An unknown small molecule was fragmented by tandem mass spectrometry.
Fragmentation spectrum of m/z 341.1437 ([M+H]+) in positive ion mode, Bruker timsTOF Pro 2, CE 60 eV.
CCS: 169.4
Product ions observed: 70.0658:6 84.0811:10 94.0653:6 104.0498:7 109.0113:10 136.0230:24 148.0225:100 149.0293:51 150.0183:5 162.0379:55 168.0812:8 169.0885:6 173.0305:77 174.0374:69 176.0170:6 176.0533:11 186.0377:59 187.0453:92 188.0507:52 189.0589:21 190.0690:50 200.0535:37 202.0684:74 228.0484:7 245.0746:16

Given [M+H]+, one obtains M = 341.1437 - 1.0073 = 340.1364 Da.
Accurate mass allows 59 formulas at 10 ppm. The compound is C18H20N4OS (+1.9 ppm, 11 rings plus double bonds).
Going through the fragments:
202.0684 C12H12NS+, loss of C6H9N3O
190.0690 C11H12NS+, loss of C7H9N3O
187.0453 C11H9NS+, loss of C7H12N3O
186.0377 C11H8NS+, loss of C7H13N3O
174.0374 C10H8NS+, loss of C8H13N3O
173.0305 C10H7NS+, loss of C8H14N3O
162.0379 C9H8NS+, loss of C9H13N3O
149.0293 C8H7NS+, loss of C10H14N3O
148.0225 C8H6NS+, loss of C10H15N3O
Fragment-to-structure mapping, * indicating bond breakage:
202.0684 *CCCC(C*)c1nc2ccccc2s1
149.0293 *C(*)c1nc2ccccc2s1
148.0225 *C(*)c1nc2ccccc2s1
Pretty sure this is O=C(CCn1ccnc1)N1CCCC(c2nc3ccccc3s2)C1 - formula checks out as C18H20N4OS.
